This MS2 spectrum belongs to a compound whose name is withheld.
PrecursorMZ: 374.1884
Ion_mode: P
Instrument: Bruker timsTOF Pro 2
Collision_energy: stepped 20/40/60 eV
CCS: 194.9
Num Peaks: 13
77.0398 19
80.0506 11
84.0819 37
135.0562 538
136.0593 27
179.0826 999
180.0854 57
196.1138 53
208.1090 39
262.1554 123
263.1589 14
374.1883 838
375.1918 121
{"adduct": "[M+H]+", "neutral_mass": "373.1802", "diagnostic_ions": "84.0819 = tetrahydropyridinium (piperidine type)", "formula": "C20H24FN3O3", "rdbe": "10", "smiles": "C1(C)OC(C)Cc2c(C(=O)N3CCC(Oc4ccc(F)cc4)CC3)n[nH]c21", "name": "rac-1-[(5R,7S)-5,7-dimethyl-1H,4H,5H,7H-pyrano[3,4-c]pyrazole-3-carbonyl]-4-(4-fluorophenoxy)piperidine"}
